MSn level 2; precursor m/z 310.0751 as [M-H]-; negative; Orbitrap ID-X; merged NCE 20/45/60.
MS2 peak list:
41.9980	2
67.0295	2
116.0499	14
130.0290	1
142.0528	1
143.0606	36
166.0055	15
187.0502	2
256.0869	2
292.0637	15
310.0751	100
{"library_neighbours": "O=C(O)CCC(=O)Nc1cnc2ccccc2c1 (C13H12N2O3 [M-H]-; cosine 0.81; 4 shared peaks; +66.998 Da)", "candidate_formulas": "C17H14ClN3O (-0.5 ppm), C7H12ClF2N9O (+0.8 ppm), C8H18N5O4PS (+2.1 ppm), C9H17F4NO4S (+3.0 ppm), C13H15FN3O3P (-3.6 ppm); 24 CHNOPSFCl formulas within 5 ppm", "formula": "C17H14ClN3O", "fragments": "292.0637 C17H11ClN3-, 166.0055 C8H5ClNO-, 143.0606 C9H7N2-", "name": "N-(3-chloro-2-methylphenyl)-4-(1H-pyrazol-1-yl)benzamide", "smiles": "Cc1c(Cl)cccc1NC(=O)c1ccc(-n2cccn2)cc1"}
